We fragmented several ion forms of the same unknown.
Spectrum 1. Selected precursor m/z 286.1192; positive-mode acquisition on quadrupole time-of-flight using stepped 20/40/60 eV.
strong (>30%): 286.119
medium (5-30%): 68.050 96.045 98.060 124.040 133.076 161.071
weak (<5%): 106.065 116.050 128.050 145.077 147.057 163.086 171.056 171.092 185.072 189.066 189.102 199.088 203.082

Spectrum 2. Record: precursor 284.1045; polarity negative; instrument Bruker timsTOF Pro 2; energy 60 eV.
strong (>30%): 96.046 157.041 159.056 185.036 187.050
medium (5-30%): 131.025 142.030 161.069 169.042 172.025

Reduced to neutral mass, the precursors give 285.1119 from 286.1192 as [M+H]+; 285.1118 from 284.1045 as [M-H]-.
formula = C15H15N3O3
fragments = from the [M-H]- precursor, 187.050 C10H7N2O2-; 159.056 C9H7N2O-; 157.041 C9H5N2O-; 142.030 C9H4NO-; 96.046 C5H6NO-
smiles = Cc1nc(C)c(C(=O)Nc2ccc3c(c2)CCC(=O)N3)o1
